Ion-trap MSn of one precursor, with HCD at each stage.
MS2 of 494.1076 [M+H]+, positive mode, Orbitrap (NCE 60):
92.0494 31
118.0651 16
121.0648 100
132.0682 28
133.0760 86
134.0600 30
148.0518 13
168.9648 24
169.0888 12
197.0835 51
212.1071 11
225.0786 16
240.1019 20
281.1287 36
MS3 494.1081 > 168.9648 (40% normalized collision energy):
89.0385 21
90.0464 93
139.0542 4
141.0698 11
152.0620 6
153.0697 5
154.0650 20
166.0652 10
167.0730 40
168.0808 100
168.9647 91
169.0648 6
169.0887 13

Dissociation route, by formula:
C25H25BrN3O3+ -(C18H19N3O3)-> C7H6Br+
{"formula": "C25H24BrN3O3", "smiles": "COc1ccc(CC(=O)Nc2ccc(C(C)=NNC(=O)Cc3ccc(Br)cc3)cc2)cc1"}
